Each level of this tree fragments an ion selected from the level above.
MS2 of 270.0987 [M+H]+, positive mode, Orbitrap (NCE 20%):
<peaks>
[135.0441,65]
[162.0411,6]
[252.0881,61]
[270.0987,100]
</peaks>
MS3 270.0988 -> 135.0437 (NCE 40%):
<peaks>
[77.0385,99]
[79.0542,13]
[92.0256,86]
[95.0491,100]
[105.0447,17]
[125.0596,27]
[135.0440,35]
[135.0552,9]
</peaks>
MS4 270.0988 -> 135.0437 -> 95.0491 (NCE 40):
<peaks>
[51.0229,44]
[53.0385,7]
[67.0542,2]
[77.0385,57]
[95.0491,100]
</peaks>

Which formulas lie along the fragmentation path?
C13H12N5O2+ -(C5H5N5)-> C8H7O2+ -(C2O)-> C6H7O+
Formula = C13H11N5O2
Smiles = COc1ccc(C(=O)Nc2nc3ncccn3n2)cc1
